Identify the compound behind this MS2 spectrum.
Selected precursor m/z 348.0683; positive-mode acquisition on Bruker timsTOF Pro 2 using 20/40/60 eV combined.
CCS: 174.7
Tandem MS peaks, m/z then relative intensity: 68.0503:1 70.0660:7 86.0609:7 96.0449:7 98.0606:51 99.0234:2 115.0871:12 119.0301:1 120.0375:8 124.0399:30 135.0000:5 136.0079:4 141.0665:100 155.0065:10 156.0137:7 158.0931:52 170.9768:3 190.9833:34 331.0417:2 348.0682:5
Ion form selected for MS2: [M+H]+. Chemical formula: C14H16Cl2FN3O2. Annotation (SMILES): CC(NC(=O)N1CCC(C(N)=O)C1)c1cc(F)c(Cl)cc1Cl.
